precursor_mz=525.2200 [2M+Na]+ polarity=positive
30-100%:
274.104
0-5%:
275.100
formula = C13H17NO4
fragments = 274.104 C13H17NNaO4+
instrument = Bruker timsTOF Pro 2
collision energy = 20 eV
ccs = 226.1
